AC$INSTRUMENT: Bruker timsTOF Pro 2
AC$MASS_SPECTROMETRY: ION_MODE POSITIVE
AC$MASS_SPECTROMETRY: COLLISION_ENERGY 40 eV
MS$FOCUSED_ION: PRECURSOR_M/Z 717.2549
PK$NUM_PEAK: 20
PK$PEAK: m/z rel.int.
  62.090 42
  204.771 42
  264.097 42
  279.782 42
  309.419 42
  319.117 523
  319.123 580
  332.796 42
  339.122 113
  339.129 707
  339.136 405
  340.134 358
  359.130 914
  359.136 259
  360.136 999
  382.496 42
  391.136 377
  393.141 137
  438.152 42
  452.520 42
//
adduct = [2M+H]+
formula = C18H16F2N4O2
